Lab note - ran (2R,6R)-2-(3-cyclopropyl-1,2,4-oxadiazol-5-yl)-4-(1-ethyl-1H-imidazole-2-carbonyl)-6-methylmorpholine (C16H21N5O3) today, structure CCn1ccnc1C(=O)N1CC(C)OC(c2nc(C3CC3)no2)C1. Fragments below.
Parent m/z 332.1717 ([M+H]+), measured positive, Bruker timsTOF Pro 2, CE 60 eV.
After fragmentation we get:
High: 95.0243 [C4H3N2O+] 123.0559 [C6H7N2O+]
Mid: 68.0137 [C3H2NO+] 95.0607 [C5H7N2+]
Low: 68.0497 [C4H6N+] 69.0451 [C3H5N2+] 97.0762 [C5H9N2+] 100.0759 [C5H10NO+] 109.0767 [C6H9N2+] 126.0556 [C6H8NO2+] 194.0926 [C9H12N3O2+]
